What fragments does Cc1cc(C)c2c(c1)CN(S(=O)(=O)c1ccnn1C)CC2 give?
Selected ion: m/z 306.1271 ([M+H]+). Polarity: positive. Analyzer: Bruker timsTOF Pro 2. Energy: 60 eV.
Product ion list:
- 81.045 920 (C4H5N2+)
- 82.053 630 (C4H6N2+)
- 83.061 732 (C4H7N2+)
- 91.055 393 (C7H7+)
- 105.070 407 (C8H9+)
- 115.055 292 (C9H7+)
- 117.071 399 (C9H9+)
- 129.069 109 (C10H9+)
- 130.065 585 (C9H8N+)
- 131.086 155 (C10H11+)
- 133.102 217 (C10H13+)
- 144.081 1000 (C10H10N+)
- 146.096 105 (C10H12N+)
- 147.023 106 (C4H7N2O2S+)
CCS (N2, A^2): 170.3
